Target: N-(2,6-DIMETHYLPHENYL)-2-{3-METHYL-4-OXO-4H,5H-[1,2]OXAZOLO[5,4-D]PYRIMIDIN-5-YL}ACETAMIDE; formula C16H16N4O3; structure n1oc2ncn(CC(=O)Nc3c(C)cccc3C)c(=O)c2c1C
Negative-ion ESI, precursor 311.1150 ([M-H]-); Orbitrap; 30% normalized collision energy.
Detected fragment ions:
41.9980(3)
65.9981(3)
82.0165(4)
83.0244(2)
121.0036(4)
123.0193(26)
137.0348(3)
149.0222(61)
150.0300(100)
164.0456(46)
311.1139(13)
